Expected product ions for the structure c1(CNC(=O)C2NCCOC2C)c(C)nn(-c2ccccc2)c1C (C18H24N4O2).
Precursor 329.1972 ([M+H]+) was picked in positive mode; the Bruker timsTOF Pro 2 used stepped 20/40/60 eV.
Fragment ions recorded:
strong: 185.1079
medium: 143.0720; 144.0808; 173.1078
weak: 118.0658; 128.0511; 329.1981
